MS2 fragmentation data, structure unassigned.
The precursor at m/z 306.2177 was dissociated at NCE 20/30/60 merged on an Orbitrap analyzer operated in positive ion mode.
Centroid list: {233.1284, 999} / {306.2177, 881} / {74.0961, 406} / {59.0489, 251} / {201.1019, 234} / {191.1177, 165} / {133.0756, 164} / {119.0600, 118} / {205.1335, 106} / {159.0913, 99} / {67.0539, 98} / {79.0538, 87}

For [M+H]+ the neutral molecule weighs 306.2177 - 1.0073 = 305.2104.
Candidates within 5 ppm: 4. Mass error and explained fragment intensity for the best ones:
C17H27N3O2 +0.3 ppm, 91%
C10H27N9S -1.9 ppm, 58%
C12H28ClN7 +3.1 ppm, 37%
C14H28FN3O3 -3.4 ppm, 28%
Unlike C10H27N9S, C17H27N3O2 can explain m/z 59.0489, namely as C3H7O+.
Fragments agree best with C17H27N3O2, which has 6 rings plus double bonds and a +0.3 ppm error.
The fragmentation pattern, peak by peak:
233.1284 C13H17N2O2+, loss of diethylamine (C4H11N)
201.1019 C12H13N2O+, loss of C5H15NO
191.1177 C11H15N2O+, loss of C6H13NO
133.0756 C8H9N2+, loss of C9H19NO2
119.0600 C7H7N2+, loss of C10H21NO2
74.0961 C4H12N+, loss of C13H16N2O2
59.0489 C3H7O+, loss of C14H21N3O
Bond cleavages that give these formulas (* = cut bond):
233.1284 *C(=O)C1C2CCC1(c1ccnn1CCOC)C2
201.1019 *CCn1nccc1C12CCC(C1)C2C(*)=O
74.0961 *N(CC)CC
59.0489 *CCOC
All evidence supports C17H27N3O2 with the connectivity CCN(CC)C(=O)C1C2CCC1(c1ccnn1CCOC)C2.
